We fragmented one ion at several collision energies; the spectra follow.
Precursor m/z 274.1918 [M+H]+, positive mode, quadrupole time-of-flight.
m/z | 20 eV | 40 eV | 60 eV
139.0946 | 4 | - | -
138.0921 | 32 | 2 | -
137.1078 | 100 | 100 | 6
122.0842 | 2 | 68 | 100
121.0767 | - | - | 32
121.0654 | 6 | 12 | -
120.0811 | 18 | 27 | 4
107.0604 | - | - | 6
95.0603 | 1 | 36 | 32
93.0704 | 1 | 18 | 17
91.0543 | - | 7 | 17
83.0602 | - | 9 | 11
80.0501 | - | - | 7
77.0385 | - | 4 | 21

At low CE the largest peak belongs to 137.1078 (C8H13N2+); by high CE, 122.0842 (C7H10N2+) is largest.
Assign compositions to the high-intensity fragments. 138.0921 C8H12NO+, 137.1078 C8H13N2+, 122.0842 C7H10N2+, 121.0767 C7H9N2+, 121.0654 C8H9O+, 120.0811 C8H10N+, 95.0603 C5H7N2+, 93.0704 C7H9+. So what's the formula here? C16H23N3O. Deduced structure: CC(C)(C)c1n[nH]cc1CNCc1ccccc1CO.
